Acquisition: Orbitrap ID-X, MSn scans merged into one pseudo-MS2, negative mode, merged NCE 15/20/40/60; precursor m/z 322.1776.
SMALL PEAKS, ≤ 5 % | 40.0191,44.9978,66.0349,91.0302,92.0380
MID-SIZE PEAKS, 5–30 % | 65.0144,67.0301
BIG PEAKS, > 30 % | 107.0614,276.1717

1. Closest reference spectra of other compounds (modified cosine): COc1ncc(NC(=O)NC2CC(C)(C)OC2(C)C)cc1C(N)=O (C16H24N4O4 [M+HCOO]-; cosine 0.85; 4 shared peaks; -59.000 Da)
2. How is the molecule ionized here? [M+HCOO]-
3. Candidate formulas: C15H23N3O2 (+1.3 ppm), C12H24FN3O3 (-2.8 ppm), C10H24ClN7 (+4.4 ppm), C13H28NO3P (-4.6 ppm); 5 CHNOPSFCl formulas within 5 ppm
4. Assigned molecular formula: C15H23N3O2
5. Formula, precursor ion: C16H24N3O4-
6. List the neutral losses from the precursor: CH2O2 (formic acid from the adduct) to 276.1717
7. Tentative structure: Cc1cc(NC(=O)NC2CC(C)(C)OC2(C)C)ccn1
